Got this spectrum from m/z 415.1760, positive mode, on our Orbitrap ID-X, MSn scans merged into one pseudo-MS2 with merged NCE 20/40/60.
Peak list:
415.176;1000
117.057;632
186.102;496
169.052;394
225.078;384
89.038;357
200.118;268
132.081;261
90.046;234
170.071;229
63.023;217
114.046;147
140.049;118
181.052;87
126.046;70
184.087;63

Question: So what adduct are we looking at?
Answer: [M+H]+
Question: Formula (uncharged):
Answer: C24H22N4O3
Question: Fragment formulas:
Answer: 200.118 C12H14N3+, 186.102 C11H12N3+, 181.052 C12H7NO+, 170.071 C10H8N3+, 169.052 C11H7NO+, 140.049 C10H6N+, 90.046 C7H6+, 89.038 C7H5+
Question: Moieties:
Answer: amide; benzene ring; piperazine; imidazole
Question: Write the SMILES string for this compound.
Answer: Cc1ccc(-n2ccnc2N2CCN(C(=O)c3cc(=O)c4ccccc4o3)CC2)cc1
